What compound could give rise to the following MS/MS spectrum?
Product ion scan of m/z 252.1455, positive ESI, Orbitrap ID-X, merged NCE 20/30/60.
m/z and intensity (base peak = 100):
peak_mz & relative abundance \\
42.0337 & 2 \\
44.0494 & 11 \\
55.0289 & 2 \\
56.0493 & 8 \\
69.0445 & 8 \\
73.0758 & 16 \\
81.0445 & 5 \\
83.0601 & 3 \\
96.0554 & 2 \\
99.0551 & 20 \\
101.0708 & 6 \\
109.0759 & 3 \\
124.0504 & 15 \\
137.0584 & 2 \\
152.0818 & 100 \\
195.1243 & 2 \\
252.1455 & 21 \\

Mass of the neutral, [M+H]+ basis: 252.1455 - 1.0073 = 251.1382 Da
For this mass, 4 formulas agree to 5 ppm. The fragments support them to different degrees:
C11H17N5O2 0.0 ppm, 100%
C6H18ClN9 +3.4 ppm, 83%
C8H18FN5O3 -4.6 ppm, 38%
Under C11H17N5O2, m/z 99.0551 reads as C4H7N2O+; under C6H18ClN9 it has no valid formula.
Top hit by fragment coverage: C11H17N5O2 [0.0 ppm, RDBE 6]
Diagnostic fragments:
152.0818 C7H10N3O+, loss of C4H8N2O
124.0504 C5H6N3O+, loss of C6H12N2O
101.0708 C4H9N2O+, loss of C7H9N3O
99.0551 C4H7N2O+, loss of C7H11N3O
81.0445 C4H5N2+, loss of C7H13N3O2
73.0758 C3H9N2+, loss of C8H9N3O2
69.0445 C3H5N2+, loss of C8H13N3O2
56.0493 C3H6N+, loss of C8H12N4O2
44.0494 C2H6N+, loss of C9H12N4O2
Pieces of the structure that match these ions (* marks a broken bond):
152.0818 *C(=O)Nc1cn(C)nc1CC
124.0504 *C(=O)Nc1cn(C)nc1*
101.0708 *N1CCNC(=O)C1
99.0551 *N1CCNC(=O)C1
ID: CCc1nn(C)cc1NC(=O)N1CCNC(=O)C1  FORMULA: C11H17N5O2
